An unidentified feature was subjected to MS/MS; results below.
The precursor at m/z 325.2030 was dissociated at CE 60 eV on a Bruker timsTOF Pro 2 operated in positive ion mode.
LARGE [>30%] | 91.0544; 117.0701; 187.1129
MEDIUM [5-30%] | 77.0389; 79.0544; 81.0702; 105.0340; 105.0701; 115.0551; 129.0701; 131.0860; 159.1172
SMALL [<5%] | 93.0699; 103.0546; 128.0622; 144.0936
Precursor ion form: [M+H]+. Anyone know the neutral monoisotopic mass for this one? 324.1950. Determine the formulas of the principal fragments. 187.1129 C13H15O+, 117.0701 C9H9+, 91.0544 C7H7+. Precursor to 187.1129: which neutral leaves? C6H10N4. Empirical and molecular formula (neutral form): C19H24N4O. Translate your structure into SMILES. Cc1nnc2n1CCN(C(=O)c1ccc(C3CCCCC3)cc1)C2.
